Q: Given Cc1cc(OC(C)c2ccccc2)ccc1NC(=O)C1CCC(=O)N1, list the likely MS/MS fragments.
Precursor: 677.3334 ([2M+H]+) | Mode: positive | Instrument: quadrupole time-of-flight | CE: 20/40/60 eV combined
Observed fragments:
{"peaks": {"339.171": [100, "C20H23N2O3+"], "235.108": [93, "C12H15N2O3+"], "105.070": [72, "C8H9+"], "124.076": [43, "C7H10NO+"], "84.045": [18, "C4H6NO+"], "228.139": [6, "C15H18NO+"], "677.336": 3}}
Ion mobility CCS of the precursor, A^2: 259.0
